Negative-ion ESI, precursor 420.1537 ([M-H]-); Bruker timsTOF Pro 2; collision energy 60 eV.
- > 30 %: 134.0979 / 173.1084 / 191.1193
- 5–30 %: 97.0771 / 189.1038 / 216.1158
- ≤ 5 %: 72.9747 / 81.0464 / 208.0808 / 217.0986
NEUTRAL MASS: 421.1606
PRECURSOR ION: C19H26N5O2S2-
FRAGMENTS: 217.0986 C12H13N2O2-; 191.1193 C11H15N2O-; 189.1038 C11H13N2O-; 173.1084 C11H13N2-; 134.0979 C9H12N-
FORMULA: C19H27N5O2S2
GROUPS: amide; thioether; benzene ring
SMILES: Cc1cc(C)c(NC(=O)CNC(=O)CSc2nnc(NC(C)(C)C)s2)c(C)c1
